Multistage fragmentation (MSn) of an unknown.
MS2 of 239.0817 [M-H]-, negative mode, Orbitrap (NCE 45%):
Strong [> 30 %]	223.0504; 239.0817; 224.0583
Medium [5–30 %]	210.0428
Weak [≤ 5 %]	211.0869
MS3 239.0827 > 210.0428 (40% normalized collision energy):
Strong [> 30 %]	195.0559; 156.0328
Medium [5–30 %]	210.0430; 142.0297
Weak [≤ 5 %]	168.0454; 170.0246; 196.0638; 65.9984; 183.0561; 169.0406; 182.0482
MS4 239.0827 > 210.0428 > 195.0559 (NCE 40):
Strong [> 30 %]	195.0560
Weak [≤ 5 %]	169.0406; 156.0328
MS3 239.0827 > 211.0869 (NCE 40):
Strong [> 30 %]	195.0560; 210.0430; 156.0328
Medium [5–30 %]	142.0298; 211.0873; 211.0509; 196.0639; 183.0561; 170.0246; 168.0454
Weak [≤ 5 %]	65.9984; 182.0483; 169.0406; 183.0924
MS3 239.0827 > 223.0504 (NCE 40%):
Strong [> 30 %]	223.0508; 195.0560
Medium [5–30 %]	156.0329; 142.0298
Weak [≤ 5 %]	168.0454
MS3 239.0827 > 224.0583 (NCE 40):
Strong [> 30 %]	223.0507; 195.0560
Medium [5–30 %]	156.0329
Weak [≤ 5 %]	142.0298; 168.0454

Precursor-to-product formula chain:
C14H11N2O2- -(C2H5)-> C12H6N2O2-
C14H11N2O2- -(CO)-> C13H11N2O-
C14H11N2O2- -(CH4)-> C13H7N2O2-
C14H11N2O2- -(CH3)-> C13H8N2O2-
- Candidate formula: C14H12N2O2
- Write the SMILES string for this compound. CC(C)c1nc2c([nH]1)C(=O)C(=O)c1ccccc1-2
